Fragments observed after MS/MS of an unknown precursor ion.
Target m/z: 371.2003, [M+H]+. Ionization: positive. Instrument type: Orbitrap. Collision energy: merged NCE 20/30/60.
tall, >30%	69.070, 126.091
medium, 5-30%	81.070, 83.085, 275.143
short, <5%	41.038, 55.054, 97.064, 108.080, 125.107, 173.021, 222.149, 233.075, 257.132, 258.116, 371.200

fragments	275.143 C12H23N2O3S+; 126.091 C7H12NO+; 83.085 C6H11+; 81.070 C6H9+; 69.070 C5H9+
formula	C18H30N2O4S
rdbe	5
groups	amide; sulfonamide
smiles	O=C(NC1CCC(C(=O)NS(=O)(=O)CC2CCC2)CC1)C1CCCC1
